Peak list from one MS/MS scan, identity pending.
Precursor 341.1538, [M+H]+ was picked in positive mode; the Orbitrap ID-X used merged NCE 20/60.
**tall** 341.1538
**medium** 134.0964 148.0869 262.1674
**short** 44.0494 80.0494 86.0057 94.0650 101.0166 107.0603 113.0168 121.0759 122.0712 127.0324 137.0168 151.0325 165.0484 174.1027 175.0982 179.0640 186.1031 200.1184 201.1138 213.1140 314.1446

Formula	C17H20N6S
Smiles	Cc1cc(N2CC3CN(c4nccs4)CC3C2)n2nc(C)cc2n1
